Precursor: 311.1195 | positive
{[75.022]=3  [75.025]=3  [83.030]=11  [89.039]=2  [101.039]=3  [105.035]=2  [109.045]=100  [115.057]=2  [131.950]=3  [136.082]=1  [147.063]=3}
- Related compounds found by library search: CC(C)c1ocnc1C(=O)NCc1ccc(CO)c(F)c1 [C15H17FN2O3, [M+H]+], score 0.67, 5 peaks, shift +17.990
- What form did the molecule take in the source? [M+H-H2O]+
- Formula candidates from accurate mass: C13H20F4N2OS (-1.4 ppm), C18H17FN2O3 (+1.4 ppm), C11H25N2O5PS (+1.9 ppm), C10H16N8O5 (-4.8 ppm); 58 CHNOPSFCl formulas within 10 ppm
- Top-ranked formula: C18H17FN2O3
- Can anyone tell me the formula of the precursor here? C18H16FN2O2+
- What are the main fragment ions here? 109.045 C7H6F+
- Structure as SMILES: O=c1c2ccccc2cnn1CC(O)COCc1ccccc1F
- Instrument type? Bruker timsTOF Pro 2
- Which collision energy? 60 eV
- CCS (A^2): 161.7
